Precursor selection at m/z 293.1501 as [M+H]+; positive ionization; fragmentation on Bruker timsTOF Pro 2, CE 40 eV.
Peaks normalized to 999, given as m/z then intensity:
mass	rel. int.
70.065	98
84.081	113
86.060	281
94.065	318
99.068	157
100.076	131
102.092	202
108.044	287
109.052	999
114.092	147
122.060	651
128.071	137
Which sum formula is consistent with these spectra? C15H20N2O4. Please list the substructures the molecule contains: amide, benzene ring, morpholine. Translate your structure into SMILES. CC(=O)Nc1ccc(OCC(=O)N2CCOC(C)C2)cc1. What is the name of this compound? N-{4-[2-(2-methylmorpholin-4-yl)-2-oxoethoxy]phenyl}acetamide.
